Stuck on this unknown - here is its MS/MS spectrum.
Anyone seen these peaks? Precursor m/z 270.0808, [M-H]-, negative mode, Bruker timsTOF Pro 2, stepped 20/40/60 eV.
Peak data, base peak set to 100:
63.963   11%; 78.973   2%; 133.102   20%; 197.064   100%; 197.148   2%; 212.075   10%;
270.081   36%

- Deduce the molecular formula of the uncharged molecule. C12H17NO4S
- Which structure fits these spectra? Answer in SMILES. Cc1cc(C)c(C)c(S(=O)(=O)NCC(=O)O)c1C
- Name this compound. 2-(2,3,5,6-tetramethylbenzenesulfonamido)acetic acid
